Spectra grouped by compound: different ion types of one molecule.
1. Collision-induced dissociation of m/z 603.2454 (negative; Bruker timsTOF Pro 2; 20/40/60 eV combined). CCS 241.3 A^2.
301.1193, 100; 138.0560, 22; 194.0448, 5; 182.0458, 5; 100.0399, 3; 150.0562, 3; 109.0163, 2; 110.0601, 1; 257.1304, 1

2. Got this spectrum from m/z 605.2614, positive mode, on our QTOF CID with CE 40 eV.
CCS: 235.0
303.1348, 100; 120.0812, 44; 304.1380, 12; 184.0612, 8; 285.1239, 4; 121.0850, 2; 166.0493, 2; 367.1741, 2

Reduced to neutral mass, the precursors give 302.1263 from 603.2454 as [2M-H]-, 302.1271 from 605.2614 as [2M+H]+.
What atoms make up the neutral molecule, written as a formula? C16H18N2O4. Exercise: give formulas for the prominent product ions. from the [2M+H]+ precursor, 303.1348 C16H19N2O4+; 285.1239 C16H17N2O3+; 184.0612 C8H10NO4+; 120.0812 C8H10N+. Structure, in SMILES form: Cc1ccc(N2CC(C(=O)NC3(C(=O)O)CC3)CC2=O)cc1.
